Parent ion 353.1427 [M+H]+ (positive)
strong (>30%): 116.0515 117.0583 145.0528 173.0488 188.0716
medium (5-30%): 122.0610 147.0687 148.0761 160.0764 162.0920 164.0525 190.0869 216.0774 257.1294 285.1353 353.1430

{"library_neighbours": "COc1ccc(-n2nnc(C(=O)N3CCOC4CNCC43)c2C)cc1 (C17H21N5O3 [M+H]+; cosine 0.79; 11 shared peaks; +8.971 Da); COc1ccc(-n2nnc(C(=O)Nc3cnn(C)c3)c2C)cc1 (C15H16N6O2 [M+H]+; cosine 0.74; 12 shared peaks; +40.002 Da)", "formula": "C16H18F2N4O3", "name": "4-[(3S)-3-(difluoromethoxy)pyrrolidine-1-carbonyl]-1-(4-methoxyphenyl)-5-methyl-1H-1,2,3-triazole", "smiles": "COc1ccc(-n2nnc(C(=O)N3CCC(OC(F)F)C3)c2C)cc1", "instrument": "Bruker timsTOF Pro 2", "collision_energy": "stepped 20/40/60 eV", "ccs": "181.8"}
